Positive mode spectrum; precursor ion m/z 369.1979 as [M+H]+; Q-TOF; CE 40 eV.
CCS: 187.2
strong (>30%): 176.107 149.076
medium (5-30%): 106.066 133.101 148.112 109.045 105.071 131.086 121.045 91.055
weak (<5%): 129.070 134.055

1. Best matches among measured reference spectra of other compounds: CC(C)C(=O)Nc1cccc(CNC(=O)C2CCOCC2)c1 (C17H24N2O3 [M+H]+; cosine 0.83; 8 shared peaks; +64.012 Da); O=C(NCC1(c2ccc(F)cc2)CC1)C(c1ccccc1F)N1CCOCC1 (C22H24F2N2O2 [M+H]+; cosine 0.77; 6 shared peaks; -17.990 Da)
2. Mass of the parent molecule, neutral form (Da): 368.1900
3. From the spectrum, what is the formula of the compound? C22H25FN2O2
4. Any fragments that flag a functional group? 109.045 = fluorobenzyl
5. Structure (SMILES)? N(C(=O)C(C)C)c1cccc(CNC(=O)C2(c3cccc(F)c3)CCC2)c1
